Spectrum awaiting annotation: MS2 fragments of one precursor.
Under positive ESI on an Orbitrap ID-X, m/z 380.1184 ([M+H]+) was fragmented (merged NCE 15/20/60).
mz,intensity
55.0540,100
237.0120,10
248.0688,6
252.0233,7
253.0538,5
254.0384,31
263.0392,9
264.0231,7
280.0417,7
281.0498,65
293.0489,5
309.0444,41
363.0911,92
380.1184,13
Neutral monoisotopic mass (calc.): 379.1103. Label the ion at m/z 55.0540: C4H7+. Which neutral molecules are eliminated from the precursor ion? H3N (ammonia) to 363.0911. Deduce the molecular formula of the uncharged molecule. C19H17N5O2S. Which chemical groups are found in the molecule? amide, aniline nitrogen, nitrile, thioether, benzene ring, pyridine. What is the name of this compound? BAY 60-6583. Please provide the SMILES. N#Cc1c(N)nc(SCC(N)=O)c(C#N)c1-c1ccc(OCC2CC2)cc1.
